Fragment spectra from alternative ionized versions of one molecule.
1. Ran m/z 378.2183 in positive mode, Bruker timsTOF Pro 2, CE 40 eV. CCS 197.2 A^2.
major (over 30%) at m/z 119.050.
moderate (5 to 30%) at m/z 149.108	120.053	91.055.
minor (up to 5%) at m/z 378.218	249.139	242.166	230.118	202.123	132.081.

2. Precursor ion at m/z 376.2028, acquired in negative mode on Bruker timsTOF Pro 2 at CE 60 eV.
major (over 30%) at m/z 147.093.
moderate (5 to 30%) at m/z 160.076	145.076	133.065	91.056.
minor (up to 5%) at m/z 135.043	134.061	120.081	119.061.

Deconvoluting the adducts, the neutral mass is 377.2110 from 378.2183 as [M+H]+, 377.2101 from 376.2028 as [M-H]-.
{"formula": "C23H27N3O2", "fragments": "from the [M-H]- precursor, 160.076 C10H10NO-, 147.093 C9H11N2-, 145.076 C9H9N2-, 133.065 C9H9O-, 91.056 C7H7-", "smiles": "Cc1ccc(C(=O)N2CCCC(C(=O)Nc3cc4c(cn3)CCCC4)C2)cc1"}
